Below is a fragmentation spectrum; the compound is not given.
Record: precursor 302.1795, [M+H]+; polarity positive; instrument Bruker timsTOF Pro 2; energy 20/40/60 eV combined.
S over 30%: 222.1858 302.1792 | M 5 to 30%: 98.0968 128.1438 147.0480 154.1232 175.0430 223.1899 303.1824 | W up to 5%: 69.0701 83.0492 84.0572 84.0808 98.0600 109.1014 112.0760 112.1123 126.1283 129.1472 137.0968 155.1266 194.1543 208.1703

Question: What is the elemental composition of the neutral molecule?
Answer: C15H27NO3S
Question: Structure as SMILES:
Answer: CCC1CCCN(C(=O)CC2(CS(C)(=O)=O)CC2)CC1
